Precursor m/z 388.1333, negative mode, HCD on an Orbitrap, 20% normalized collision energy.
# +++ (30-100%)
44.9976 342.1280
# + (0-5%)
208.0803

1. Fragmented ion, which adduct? [M+HCOO]-
2. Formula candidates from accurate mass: C18H21N3O2S (-1.0 ppm), C11H24ClFN5O2P (+3.1 ppm), C12H27Cl2N5S (-3.9 ppm); 27 CHNOPSFCl formulas within 5 ppm
3. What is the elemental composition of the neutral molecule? C18H21N3O2S
4. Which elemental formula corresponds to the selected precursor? C19H22N3O4S-
5. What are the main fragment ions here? 342.1280 C18H20N3O2S-
6. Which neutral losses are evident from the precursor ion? CH2O2 (formic acid from the adduct) to 342.1280
7. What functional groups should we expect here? amide; pyridine; thiophene
8. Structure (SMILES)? CN(C)C(=O)c1cc2c(s1)CCC(C(=O)NCc1ccncc1)C2
9. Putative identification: N2,N2-DIMETHYL-N5-[(PYRIDIN-4-YL)METHYL]-4,5,6,7-TETRAHYDRO-1-BENZOTHIOPHENE-2,5-DICARBOXAMIDE
